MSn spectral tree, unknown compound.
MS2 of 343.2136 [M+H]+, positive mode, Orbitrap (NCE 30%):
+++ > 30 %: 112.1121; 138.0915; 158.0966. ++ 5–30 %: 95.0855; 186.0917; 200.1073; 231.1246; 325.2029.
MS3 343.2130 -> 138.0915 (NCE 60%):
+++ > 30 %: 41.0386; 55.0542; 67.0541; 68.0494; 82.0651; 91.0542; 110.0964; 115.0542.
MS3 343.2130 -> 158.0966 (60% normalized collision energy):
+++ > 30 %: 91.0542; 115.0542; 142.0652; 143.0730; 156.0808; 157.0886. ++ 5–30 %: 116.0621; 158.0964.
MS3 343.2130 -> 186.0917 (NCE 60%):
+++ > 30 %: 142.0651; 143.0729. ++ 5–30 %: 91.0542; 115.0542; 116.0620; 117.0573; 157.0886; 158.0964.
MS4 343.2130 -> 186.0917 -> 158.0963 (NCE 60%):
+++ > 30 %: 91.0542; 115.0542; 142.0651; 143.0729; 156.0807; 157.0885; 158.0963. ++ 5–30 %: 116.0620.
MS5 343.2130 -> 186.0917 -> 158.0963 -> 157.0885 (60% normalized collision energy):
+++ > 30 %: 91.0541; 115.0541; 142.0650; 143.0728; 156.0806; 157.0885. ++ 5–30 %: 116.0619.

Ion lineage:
C19H27N4O2+ -(C11H15N3O)-> C8H12NO+
Molecular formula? C19H26N4O2. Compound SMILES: Cc1ccc(-n2nnc(CC(=O)N3CCCC3C(C)(C)O)c2C)cc1.
